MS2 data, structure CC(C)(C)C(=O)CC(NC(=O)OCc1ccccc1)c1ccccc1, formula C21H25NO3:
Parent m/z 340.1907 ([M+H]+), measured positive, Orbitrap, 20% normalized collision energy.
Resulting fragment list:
No. | m/z | Abund | annotation
1 | 57.070 | 100 | C4H9+
2 | 91.054 | 89 | C7H7+
3 | 179.085 | 2 | 
4 | 189.127 | 20 | C13H17O+
5 | 196.112 | 18 | C14H14N+
6 | 240.102 | 3 | C15H14NO2+
